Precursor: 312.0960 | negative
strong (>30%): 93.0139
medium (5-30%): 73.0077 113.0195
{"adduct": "[M-H]-", "candidate_formulas": "C17H13F2N3O (+1.9 ppm), C10H21FN3O3PS (+2.4 ppm), C16H15N3O4 (-9.5 ppm); 45 CHNOPSFCl formulas within 10 ppm", "formula": "C17H13F2N3O", "smiles": "O=C(Nc1cccc(-c2nccn2C)c1)c1ccc(F)cc1F", "instrument": "Bruker timsTOF Pro 2", "collision_energy": "60 eV", "ccs": "193.5"}
